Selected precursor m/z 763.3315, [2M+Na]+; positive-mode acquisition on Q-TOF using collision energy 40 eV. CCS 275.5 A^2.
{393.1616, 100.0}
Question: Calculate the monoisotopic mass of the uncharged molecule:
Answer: 370.1715
Question: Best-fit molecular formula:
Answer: C21H26N2O2S
